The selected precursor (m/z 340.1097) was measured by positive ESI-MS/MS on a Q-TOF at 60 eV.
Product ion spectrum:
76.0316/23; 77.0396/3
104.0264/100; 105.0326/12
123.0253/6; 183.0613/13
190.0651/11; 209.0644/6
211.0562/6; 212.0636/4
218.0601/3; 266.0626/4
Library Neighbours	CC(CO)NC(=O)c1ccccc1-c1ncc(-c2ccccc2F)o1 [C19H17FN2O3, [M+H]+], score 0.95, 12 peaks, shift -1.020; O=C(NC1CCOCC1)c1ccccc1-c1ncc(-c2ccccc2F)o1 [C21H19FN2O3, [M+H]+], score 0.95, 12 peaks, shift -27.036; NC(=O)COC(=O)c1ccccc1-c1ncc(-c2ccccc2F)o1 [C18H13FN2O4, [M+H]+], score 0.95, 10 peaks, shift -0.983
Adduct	[M+H]+
Formula	C18H14FN3O3
Precursor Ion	C18H15FN3O3+
Fragments	266.0626 C16H9FNO2+; 209.0644 C14H8FN+; 190.0651 C14H8N+
Groups	amide, benzene ring, aryl fluoride
Smiles	c1(-c2ncc(-c3ccccc3F)o2)ccccc1C(=O)NCC(N)=O
